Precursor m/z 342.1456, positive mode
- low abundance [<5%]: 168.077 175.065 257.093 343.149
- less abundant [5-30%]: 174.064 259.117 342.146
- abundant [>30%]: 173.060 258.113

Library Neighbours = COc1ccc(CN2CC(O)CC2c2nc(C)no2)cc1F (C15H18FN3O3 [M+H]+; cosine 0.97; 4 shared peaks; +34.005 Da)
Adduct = [M+H]+
Neutral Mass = 341.1376
Formula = C18H19N3O4
Precursor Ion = C18H20N3O4+
Smiles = Cc1nnc(C2COCCN2C(=O)c2oc3c(C)cccc3c2C)o1
Instrument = Bruker timsTOF Pro 2
Collision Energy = 20 eV
Ccs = 181.8
